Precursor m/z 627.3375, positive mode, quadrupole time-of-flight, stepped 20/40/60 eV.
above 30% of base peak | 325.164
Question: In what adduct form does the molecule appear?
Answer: [2M+Na]+
Question: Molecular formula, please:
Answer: C16H22N4O2
Question: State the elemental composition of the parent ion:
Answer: C32H44N8NaO4+
Question: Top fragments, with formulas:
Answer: 325.164 C16H22N4NaO2+
